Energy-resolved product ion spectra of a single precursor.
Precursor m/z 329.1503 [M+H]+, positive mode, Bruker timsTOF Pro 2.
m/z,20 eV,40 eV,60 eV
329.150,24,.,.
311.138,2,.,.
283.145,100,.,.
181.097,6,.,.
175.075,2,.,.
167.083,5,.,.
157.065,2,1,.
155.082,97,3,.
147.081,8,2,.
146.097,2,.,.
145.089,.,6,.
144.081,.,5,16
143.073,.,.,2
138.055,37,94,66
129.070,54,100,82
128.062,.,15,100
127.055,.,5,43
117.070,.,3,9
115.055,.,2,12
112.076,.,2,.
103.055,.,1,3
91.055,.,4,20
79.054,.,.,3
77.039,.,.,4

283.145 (C17H19N2O2+) is most intense at low collision energy but is overtaken by 128.062 (C10H8+) at high collision energy.
{"fragments": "283.145 C17H19N2O2+, 155.082 C7H11N2O2+, 144.081 C10H10N+, 138.055 C7H8NO2+, 129.070 C10H9+, 128.062 C10H8+, 127.055 C10H7+, 115.055 C9H7+", "formula": "C18H20N2O4", "smiles": "CC(C)c1cc(C(=O)N2C(C(=O)O)CCC2c2ccccc2)no1"}
